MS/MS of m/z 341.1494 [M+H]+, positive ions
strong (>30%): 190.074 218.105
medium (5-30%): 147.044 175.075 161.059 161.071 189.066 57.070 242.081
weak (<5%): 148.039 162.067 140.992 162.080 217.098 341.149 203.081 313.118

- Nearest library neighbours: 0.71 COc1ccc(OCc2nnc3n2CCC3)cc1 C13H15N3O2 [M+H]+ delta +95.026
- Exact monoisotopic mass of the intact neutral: 340.1423
- Formula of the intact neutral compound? C19H20N2O4
- Fragment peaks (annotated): 218.105 C12H14N2O2+; 190.074 C10H10N2O2+; 161.071 C9H9N2O+
- Substructures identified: phenol; methoxy; benzene ring; pyrazole
- Structure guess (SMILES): Oc1cc(OCC)ccc1-c1n[nH]c(C)c1Oc1cccc(OC)c1
- Instrument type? Orbitrap ID-X
- Which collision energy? NCE 45%
